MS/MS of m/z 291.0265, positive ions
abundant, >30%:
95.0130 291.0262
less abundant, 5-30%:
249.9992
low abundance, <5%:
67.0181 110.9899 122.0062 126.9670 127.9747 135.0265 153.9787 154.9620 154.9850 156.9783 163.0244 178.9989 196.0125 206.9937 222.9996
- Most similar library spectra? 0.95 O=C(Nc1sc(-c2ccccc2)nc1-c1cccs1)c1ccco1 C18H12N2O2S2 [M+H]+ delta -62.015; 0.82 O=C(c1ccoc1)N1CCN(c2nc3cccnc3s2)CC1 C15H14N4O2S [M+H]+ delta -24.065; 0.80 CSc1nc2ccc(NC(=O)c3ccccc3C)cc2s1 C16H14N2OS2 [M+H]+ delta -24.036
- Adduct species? [M+H]+
- From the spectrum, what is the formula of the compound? C13H10N2O2S2
- For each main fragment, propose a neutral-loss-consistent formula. 95.0130 C5H3O2+
- Proposed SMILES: Cc1nc(-c2cccs2)c(NC(=O)c2ccco2)s1
- Instrument: Bruker timsTOF Pro 2
- CE: 20/40/60 eV combined
- Collision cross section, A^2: 161.8
